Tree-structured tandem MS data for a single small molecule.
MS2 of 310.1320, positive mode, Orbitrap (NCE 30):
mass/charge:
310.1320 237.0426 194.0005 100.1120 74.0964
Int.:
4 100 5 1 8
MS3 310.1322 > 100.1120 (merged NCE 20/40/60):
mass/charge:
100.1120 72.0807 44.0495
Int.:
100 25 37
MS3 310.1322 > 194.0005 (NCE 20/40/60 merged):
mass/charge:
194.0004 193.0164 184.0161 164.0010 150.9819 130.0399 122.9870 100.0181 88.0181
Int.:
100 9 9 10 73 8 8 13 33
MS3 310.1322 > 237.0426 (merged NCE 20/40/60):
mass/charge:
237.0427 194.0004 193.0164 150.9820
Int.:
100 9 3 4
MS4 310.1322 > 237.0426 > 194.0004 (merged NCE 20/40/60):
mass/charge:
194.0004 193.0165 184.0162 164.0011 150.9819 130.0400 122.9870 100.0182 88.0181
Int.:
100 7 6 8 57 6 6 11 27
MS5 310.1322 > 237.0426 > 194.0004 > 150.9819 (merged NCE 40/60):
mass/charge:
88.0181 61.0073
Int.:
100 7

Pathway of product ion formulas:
C15H21ClN3O2+ -(C9H7ClN2O2)-> C6H14N+
C15H21ClN3O2+ -(C6H16N2)-> C9H5ClNO2+
C15H21ClN3O2+ -(C4H11N)-> C11H10ClN2O2+ -(C2H5N)-> C9H5ClNO2+ -(C2H3O)-> C7H2ClNO+
{"adduct": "[M+H]+", "formula": "C15H20ClN3O2", "smiles": "CCN(CC)CCNC(=O)c1cc(C#N)c(Cl)cc1OC"}
